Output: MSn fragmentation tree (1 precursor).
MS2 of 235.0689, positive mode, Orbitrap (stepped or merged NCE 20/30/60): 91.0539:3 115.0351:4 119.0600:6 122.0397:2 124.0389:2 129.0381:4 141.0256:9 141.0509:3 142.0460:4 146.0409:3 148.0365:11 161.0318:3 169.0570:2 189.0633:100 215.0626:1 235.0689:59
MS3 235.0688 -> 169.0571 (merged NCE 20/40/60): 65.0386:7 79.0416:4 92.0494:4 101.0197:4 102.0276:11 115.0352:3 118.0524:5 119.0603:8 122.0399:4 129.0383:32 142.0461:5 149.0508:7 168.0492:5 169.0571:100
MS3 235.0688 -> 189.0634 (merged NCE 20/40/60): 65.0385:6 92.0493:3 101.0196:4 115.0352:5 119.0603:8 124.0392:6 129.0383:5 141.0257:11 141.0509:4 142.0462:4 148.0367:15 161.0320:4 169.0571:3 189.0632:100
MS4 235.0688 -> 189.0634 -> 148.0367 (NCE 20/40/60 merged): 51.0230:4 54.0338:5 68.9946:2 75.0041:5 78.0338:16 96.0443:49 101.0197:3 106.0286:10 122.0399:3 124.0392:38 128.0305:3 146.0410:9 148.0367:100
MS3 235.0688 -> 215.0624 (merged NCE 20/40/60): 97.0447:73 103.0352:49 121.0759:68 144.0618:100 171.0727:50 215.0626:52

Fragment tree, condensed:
C9H10F3N2O2+ -(CH3FO2)-> C8H7F2N2+
C9H10F3N2O2+ -(CH2O2)-> C8H8F3N2+ -(C2H3N)-> C6H5F3N+
C9H10F3N2O2+ -(FH)-> C9H9F2N2O2+
Adduct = [M+H]+
Formula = C9H9F3N2O2
Smiles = O=C(O)Cn1nc(C(F)(F)F)c2c1CCC2
